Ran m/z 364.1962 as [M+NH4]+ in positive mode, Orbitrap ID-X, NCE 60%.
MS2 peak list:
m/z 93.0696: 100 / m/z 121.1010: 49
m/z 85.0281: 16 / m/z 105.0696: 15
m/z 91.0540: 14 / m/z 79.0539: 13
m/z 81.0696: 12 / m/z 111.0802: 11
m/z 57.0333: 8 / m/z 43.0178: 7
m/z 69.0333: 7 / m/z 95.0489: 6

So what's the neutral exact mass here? 346.1628
Precursor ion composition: C16H30NO8+
Main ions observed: 121.1010 C9H13+, 111.0802 C7H11O+, 105.0696 C8H9+, 93.0696 C7H9+, 91.0540 C7H7+, 85.0281 C4H5O2+, 81.0696 C6H9+, 79.0539 C6H7+
Which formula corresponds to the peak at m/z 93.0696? C7H9+
Interpret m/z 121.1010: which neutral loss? C7H17NO8
So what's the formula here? C16H26O8
Compute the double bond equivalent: 4
What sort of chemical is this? Lipids and lipid-like molecules > Prenol lipids > Terpene glycosides
NP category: Terpenoids; Monoterpenoids
Substructures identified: ester; alcohol; glycoside
What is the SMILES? CC(=CCO)CCC=C(C)C(=O)OC1OC(CO)C(O)C(O)C1O
Identity: [(2S,3R,4S,5S,6R)-3,4,5-trihydroxy-6-(hydroxymethyl)oxan-2-yl] (2E,6E)-8-hydroxy-2,6-dimethylocta-2,6-dienoate
